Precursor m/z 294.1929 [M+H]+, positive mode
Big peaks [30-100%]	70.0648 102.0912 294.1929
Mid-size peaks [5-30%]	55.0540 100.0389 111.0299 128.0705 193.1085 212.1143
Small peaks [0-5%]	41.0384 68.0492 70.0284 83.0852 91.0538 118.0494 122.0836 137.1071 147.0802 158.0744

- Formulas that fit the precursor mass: C14H23N5O2 (+1.5 ppm), C11H24FN5O3 (-2.4 ppm), C12H28N3O3P (-4.1 ppm); 6 CHNOPSFCl formulas within 5 ppm
- What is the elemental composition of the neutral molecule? C14H23N5O2
- Assigned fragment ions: 212.1143 C8H14N5O2+; 193.1085 C9H13N4O+; 128.0705 C6H10NO2+; 111.0299 C3H3N4O+; 102.0912 C5H12NO+; 100.0389 C4H6NO2+; 70.0648 C4H8N+; 55.0540 C4H7+
- Any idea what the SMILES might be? COC1CCN(C(=O)Nc2ncn(C3CCCCC3)n2)C1
- Instrument: Orbitrap ID-X
- CE: stepped or merged NCE 20/30/60
